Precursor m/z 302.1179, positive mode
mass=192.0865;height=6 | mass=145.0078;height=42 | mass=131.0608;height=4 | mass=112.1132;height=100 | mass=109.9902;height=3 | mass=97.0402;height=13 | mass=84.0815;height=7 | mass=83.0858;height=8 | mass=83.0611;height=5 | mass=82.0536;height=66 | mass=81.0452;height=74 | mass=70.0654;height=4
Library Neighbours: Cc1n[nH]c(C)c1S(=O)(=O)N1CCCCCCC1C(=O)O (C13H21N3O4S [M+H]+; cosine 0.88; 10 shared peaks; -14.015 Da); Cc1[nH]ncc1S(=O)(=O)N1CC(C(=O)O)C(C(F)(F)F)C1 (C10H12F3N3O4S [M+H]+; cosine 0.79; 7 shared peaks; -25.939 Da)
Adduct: [M+H]+
Formula: C12H19N3O4S
Fragments: 145.0078 C4H5N2O2S+; 112.1132 C7H14N+; 83.0858 C6H11+; 82.0536 C4H6N2+; 81.0452 C4H5N2+
Smiles: Cc1[nH]ncc1S(=O)(=O)N1CCCCCCC1C(=O)O
Instrument: Bruker timsTOF Pro 2
Collision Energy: 60 eV
Ccs: 168.9
